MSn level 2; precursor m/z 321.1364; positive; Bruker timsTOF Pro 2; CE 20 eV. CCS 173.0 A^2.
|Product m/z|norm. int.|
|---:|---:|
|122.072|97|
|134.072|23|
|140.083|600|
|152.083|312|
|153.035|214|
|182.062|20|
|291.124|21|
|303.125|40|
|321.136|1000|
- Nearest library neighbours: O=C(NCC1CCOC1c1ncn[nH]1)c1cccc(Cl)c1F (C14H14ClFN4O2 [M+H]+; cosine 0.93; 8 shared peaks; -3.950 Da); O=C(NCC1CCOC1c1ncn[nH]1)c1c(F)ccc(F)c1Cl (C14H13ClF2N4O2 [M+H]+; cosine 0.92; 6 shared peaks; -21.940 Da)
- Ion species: [M+H]+
- Which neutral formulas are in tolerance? C15H17FN4O3 (+2.0 ppm), C15H25FO2S2 (+3.5 ppm), C14H21FO7 (+6.2 ppm); 49 CHNOPSFCl formulas within 10 ppm
- Top-ranked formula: C15H17FN4O3
- What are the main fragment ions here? 303.125 C15H16FN4O2+, 153.035 C8H6FO2+
- Name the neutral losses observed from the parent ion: H2O (water) to 303.125
- Number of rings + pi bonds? 9
- Which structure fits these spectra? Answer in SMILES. COc1cccc(C(=O)NCC2CCOC2c2ncn[nH]2)c1F
- Name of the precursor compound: 2-fluoro-3-methoxy-N-{[(2S,3S)-2-(1H-1,2,4-triazol-5-yl)oxolan-3-yl]methyl}benzamide
